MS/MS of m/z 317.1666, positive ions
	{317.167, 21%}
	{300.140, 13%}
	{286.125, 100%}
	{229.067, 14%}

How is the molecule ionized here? [M+H]+
exact_mass_neutral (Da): 316.1587
Chemical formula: C18H21FN2O2
What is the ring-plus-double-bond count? 9
Identify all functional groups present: amide; methoxy; primary amine; benzene ring; aryl fluoride
Any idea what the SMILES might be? COc1ccc(-c2ccc(C(=O)N(C)C(C)CN)c(F)c2)cc1
MS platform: Bruker timsTOF Pro 2
Collision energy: 20 eV
Collision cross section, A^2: 182.5
